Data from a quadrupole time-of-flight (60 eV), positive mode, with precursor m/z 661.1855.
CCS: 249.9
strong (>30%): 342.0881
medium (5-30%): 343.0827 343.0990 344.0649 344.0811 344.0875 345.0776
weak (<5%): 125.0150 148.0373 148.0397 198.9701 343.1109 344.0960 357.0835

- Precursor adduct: [2M+Na]+
- Neutral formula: C17H18ClNO3
- Structure, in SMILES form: Cc1ccc(C(=O)NC2(c3ccc(Cl)cc3)CCOCC2)o1
